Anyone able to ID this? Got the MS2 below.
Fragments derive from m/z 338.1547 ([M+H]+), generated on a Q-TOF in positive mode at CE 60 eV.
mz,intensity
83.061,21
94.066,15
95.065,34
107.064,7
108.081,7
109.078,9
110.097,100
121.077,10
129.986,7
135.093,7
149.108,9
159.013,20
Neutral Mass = 337.1470
Formula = C16H21ClFN5
Smiles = n1cc(Cl)cc(F)c1NCC1CCCN(C)C1c1cncn1C
Name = 5-chloro-3-fluoro-N-{[(2R,3S)-1-methyl-2-(1-methyl-1H-imidazol-5-yl)piperidin-3-yl]methyl}pyridin-2-amine
